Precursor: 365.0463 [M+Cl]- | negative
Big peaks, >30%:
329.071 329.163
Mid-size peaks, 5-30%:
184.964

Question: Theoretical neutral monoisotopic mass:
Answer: 330.0771
Question: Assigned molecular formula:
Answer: C17H15ClN2O3
Question: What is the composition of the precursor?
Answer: C17H15Cl2N2O3-
Question: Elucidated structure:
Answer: CC(NC(=O)Cn1c(=O)oc2ccc(Cl)cc21)c1ccccc1
Question: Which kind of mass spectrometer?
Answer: Orbitrap ID-X
Question: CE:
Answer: NCE 15
